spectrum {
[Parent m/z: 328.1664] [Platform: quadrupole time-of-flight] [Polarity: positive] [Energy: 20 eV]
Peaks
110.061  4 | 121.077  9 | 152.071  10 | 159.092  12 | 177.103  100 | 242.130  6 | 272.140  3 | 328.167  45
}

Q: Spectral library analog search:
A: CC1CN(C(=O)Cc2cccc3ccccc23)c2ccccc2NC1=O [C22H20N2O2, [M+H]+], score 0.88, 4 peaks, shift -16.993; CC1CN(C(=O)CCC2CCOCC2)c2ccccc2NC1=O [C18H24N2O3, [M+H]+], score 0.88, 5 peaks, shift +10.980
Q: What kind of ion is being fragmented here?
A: [M+H]+
Q: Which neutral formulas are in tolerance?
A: C18H21N3O3 (+2.5 ppm), C10H25N5O5S (+4.5 ppm), C23H21NO (-9.8 ppm); 36 CHNOPSFCl formulas within 10 ppm
Q: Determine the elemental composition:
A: C18H21N3O3
Q: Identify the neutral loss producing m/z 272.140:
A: C3H4O
Q: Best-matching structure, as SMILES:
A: Cc1noc(C)c1CCC(=O)N1CC(C)C(=O)Nc2ccccc21
Q: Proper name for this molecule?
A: 5-[3-(3,5-dimethyl-1,2-oxazol-4-yl)propanoyl]-3-methyl-2,3,4,5-tetrahydro-1H-1,5-benzodiazepin-2-one
